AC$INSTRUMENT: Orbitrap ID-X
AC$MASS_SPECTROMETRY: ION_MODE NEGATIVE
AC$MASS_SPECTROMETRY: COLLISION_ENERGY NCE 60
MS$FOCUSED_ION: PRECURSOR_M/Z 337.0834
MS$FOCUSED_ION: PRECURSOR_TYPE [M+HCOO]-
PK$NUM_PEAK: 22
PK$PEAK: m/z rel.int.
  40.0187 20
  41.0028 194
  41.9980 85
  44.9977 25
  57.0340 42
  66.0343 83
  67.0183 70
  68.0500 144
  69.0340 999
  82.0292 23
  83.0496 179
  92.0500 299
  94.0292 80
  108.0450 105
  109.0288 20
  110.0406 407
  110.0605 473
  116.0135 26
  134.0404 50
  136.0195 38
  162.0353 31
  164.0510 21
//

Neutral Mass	292.0859
Precursor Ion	C15H14FN2O6-
Fragments	110.0605 C6H8NO-, 110.0406 C6H5FN-, 108.0450 C6H6NO-, 92.0500 C6H6N-, 68.0500 C4H6N-, 66.0343 C4H4N-, 41.9980 CNO-, 41.0028 C2HO-
Diagnostic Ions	41.9980 = cyanate
Formula	C14H13FN2O4
Rdbe	9
Groups	carboxylic acid, amide, benzene ring, aryl fluoride
Smiles	N(C(=O)Cc1c(C)noc1C)c1ccc(F)c(C(=O)O)c1
